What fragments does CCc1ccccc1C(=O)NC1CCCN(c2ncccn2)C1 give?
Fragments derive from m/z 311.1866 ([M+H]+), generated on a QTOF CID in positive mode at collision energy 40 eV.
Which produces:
77.039   4 (C6H5+)
79.055   6 (C6H7+)
91.055   6 (C7H7+)
103.055   5 (C8H7+)
105.070   33 (C8H9+)
108.056   4 (C5H6N3+)
115.055   8 (C9H7+)
133.065   100 (C9H9O+)
162.103   11 (C9H12N3+)
